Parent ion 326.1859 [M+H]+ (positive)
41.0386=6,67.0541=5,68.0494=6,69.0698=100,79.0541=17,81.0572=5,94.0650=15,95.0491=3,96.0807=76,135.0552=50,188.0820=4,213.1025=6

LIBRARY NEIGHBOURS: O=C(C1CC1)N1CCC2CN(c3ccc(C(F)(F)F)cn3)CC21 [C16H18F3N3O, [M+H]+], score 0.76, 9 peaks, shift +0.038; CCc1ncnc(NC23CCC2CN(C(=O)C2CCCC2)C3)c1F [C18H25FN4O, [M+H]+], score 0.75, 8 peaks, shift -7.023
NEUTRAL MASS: 325.1790
CANDIDATE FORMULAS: C9H21F2N9O2 (0.0 ppm), C16H27ClF3N (+0.6 ppm), C11H27N5O4S (+0.8 ppm), C19H23N3O2 (-1.2 ppm), C12H20FN9O (+3.5 ppm); 14 CHNOPSFCl formulas within 5 ppm
FORMULA: C19H23N3O2
SMILES: O=C(C1CCCC1)N1CC2CCC2(Nc2nc3ccccc3o2)C1
INSTRUMENT: Orbitrap ID-X
COLLISION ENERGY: NCE 60
